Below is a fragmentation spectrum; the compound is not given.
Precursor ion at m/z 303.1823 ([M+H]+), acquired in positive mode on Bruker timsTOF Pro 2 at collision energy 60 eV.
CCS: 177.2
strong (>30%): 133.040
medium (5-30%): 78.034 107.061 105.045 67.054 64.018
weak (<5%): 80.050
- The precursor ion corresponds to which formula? C16H23N4O2+
- Note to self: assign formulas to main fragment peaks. 133.040 C7H5N2O+; 107.061 C6H7N2+; 105.045 C6H5N2+; 80.050 C5H6N+; 78.034 C5H4N+; 67.054 C5H7+; 64.018 C4H2N+
- Which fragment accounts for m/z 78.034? C5H4N+
- Neutral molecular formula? C16H22N4O2
- Functional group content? amide; alcohol; tertiary amine; nitrile; pyrrolidine
- What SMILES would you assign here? C1(NC(=O)c2ccc(C#N)n2C)CCCC1N1CCC(O)C1
